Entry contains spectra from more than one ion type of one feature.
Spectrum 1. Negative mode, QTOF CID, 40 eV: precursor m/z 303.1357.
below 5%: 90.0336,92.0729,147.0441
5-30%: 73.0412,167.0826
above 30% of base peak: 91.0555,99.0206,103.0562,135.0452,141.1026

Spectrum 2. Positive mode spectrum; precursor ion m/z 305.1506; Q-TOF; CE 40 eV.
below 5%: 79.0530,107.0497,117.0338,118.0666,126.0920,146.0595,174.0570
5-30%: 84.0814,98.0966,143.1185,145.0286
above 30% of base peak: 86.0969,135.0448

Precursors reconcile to 304.1430 from 303.1357 as [M-H]-; 304.1433 from 305.1506 as [M+H]+.
Neutral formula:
C16H20N2O4
Assign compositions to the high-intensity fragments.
from the [M-H]- precursor, 141.1026 C7H13N2O-, 135.0452 C8H7O2-, 103.0562 C8H7-, 99.0206 C3H3N2O2-, 91.0555 C7H7-
What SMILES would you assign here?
O=C(Cc1cccc(C(=O)O)c1)NCC(=O)N1CCCCC1
